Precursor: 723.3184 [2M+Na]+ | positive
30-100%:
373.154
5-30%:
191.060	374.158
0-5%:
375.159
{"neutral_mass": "350.1642", "formula": "C18H23FN2O4", "precursor_ion": "C36H46F2N4NaO8+", "instrument": "Bruker timsTOF Pro 2", "collision_energy": "20/40/60 eV combined", "ccs": "254.8"}
